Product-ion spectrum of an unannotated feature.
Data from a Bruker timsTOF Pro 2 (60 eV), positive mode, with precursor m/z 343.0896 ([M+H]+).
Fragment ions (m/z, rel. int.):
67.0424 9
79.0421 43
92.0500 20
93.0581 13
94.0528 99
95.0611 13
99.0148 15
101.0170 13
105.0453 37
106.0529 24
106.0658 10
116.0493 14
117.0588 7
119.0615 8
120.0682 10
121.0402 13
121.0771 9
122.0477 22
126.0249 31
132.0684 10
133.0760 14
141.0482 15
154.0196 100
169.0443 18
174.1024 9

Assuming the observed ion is [M+H]+, M is 343.0896 - 1.0073 = 342.0823 Da.
For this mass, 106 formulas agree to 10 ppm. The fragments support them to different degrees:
C13H18N4O3S2 +0.9 ppm, 100%
C21H14N2OS -1.1 ppm, 100%
C15H13F3N2O4 -1.2 ppm, 100%
C8H10F4N8O3 +3.3 ppm, 100%
C14H11FN8S +3.5 ppm, 100%
No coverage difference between C13H18N4O3S2 and C21H14N2OS was observed; formula = C13H18N4O3S2 (+0.9 ppm, RDBE 7).
MS2 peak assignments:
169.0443 C7H9N2OS+, loss of C6H10N2O2S
141.0482 C6H9N2S+, loss of C7H10N2O3S
94.0528 C5H6N2+, loss of C8H13N2O3S2
92.0500 C6H6N+, loss of C7H13N3O3S2
79.0421 C5H5N+, loss of C8H14N3O3S2
Formula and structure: C13H18N4O3S2; Cc1nc(S(=O)(=O)Nc2cccc(N=S(C)(C)=O)c2)cn1C
